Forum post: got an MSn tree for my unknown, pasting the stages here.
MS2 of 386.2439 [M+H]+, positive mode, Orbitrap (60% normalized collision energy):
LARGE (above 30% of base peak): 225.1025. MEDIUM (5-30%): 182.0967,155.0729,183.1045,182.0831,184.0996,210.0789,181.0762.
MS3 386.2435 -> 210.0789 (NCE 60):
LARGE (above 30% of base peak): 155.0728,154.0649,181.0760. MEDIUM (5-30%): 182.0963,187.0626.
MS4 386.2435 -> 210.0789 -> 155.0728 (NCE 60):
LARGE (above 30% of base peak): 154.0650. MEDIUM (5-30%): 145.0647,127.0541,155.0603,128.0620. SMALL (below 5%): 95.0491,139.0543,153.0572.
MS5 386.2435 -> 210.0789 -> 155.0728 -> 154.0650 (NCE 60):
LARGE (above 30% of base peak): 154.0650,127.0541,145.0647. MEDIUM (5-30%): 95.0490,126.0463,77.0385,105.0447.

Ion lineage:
C22H32N3O3+ -(C9H22NO2)-> C13H10N2O+ -(C2HNO)-> C11H9N+ -(H)-> C11H8N+
What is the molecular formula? C22H31N3O3
Top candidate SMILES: CC(NC(=O)NC(CO)CC(O)C(C)(C)C)c1ccc(-c2ccncc2)cc1
Proper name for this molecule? 3-(1,4-dihydroxy-5,5-dimethylhexan-2-yl)-1-{1-[4-(pyridin-4-yl)phenyl]ethyl}urea
